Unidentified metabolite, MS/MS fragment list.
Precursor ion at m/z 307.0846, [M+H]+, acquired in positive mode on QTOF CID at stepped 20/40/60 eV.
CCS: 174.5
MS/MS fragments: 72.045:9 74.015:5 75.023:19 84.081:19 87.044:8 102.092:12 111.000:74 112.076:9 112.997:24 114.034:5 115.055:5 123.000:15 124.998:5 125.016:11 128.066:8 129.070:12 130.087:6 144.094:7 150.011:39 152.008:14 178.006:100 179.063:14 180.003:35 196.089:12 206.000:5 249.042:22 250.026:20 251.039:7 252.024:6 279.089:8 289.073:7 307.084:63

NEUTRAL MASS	306.0771
PRECURSOR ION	C15H16ClN2O3+
FRAGMENTS	178.006 C9H5ClNO+; 150.011 C8H5ClN+; 111.000 C6H4Cl+
DIAGNOSTIC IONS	125.016 = chlorobenzyl
FORMULA	C15H15ClN2O3
RDBE	9
GROUPS	amide; benzene ring; morpholine; aryl chloride
SMILES	CC1CN(C(=O)c2cc(-c3cccc(Cl)c3)no2)CCO1
